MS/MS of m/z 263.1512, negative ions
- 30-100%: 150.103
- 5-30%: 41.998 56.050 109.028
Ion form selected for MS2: [M-H]-
Which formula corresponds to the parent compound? C13H20N4O2
Sum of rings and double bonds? 6
Functional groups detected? urea; morpholine; pyrimidine
What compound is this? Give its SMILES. CC(C)(C)c1ncc(NC(=O)N2CCOCC2)cn1
Instrument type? Orbitrap ID-X
Energy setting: NCE 60
